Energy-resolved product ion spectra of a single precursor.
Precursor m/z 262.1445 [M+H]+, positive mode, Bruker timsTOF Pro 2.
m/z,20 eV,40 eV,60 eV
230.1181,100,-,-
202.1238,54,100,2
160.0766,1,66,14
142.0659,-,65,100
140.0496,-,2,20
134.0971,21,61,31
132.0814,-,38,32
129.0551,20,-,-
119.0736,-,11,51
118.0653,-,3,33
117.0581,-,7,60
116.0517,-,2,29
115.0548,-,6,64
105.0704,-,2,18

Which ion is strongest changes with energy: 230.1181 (C14H16NO2+) at the low end, 142.0659 (C10H8N+) at the high end.
fragments: 230.1181 C14H16NO2+, 202.1238 C13H16NO+, 160.0766 C10H10NO+, 142.0659 C10H8N+, 140.0496 C10H6N+, 134.0971 C9H12N+, 132.0814 C9H10N+, 129.0551 C6H9O3+
formula: C15H19NO3
smiles: COC(=O)CCCC(=O)N1CCc2c(C)cccc21
